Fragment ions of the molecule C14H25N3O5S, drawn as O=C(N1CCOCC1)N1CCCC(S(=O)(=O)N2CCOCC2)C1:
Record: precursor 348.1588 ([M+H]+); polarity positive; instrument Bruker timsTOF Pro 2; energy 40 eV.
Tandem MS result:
261.0913 = 5 C10H17N2O4S+; 197.1288 = 24 C10H17N2O2+; 114.0556 = 100 C5H8NO2+; 112.0765 = 2 C6H10NO+; 110.0604 = 32 C6H8NO+; 70.0291 = 22 C3H4NO+; 67.0548 = 3 C5H7+
